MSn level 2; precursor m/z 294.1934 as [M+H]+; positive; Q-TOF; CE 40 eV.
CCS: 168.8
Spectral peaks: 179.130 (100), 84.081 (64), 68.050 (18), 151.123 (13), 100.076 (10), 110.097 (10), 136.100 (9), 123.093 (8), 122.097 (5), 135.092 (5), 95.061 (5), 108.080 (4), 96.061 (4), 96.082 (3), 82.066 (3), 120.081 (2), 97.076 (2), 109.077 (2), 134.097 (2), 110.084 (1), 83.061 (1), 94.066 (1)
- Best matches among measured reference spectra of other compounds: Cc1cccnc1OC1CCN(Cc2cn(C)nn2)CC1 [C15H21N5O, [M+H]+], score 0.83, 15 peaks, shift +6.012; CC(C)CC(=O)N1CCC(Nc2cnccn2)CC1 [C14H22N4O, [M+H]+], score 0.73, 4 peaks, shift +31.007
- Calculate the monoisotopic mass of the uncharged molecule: 293.1852
- Write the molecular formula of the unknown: C14H23N5O2
- Which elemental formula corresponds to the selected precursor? C14H24N5O2+
- Molecular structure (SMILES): Cn1cc(CN2CCCCC2C(=O)N2CCOCC2)nn1
